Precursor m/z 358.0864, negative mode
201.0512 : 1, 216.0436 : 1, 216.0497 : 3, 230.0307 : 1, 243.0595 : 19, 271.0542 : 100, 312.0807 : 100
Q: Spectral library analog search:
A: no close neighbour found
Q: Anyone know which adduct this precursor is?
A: [M+HCOO]-
Q: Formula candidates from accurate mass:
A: C8H16F5N3O2S (-0.5 ppm), C14H17FNO4P (+0.9 ppm), C16H15N3O2S (-1.0 ppm), C14H20NO3PS (-6.2 ppm); 52 CHNOPSFCl formulas within 10 ppm
Q: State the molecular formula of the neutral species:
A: C16H15N3O2S
Q: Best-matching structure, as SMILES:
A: Cc1nc(-c2ccc(C(=O)N3CC(O)(CC#N)C3)cc2)cs1
Q: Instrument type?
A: Bruker timsTOF Pro 2
Q: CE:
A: 20 eV
Q: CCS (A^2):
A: 194.5
